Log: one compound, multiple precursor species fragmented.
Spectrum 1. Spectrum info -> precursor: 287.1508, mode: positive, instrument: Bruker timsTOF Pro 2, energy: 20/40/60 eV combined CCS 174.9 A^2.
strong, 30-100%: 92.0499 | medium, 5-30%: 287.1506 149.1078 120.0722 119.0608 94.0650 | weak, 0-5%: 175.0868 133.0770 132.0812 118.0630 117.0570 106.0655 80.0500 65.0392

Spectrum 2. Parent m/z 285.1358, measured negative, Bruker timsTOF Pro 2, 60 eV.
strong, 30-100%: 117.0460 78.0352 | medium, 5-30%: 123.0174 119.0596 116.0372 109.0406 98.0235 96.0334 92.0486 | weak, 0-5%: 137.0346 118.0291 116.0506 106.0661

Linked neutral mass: 286.1435 from 287.1508 as [M+H]+, 286.1431 from 285.1358 as [M-H]-
1. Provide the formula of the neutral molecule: C15H18N4O2
2. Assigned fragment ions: from the [M-H]- precursor, 117.0460 C7H5N2-; 109.0406 C5H5N2O-; 96.0334 C4H4N2O-; 92.0486 C6H6N-; 78.0352 C5H4N-
3. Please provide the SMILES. Cc1noc(C)c1NC(=O)N(Cc1cccnc1)C1CC1
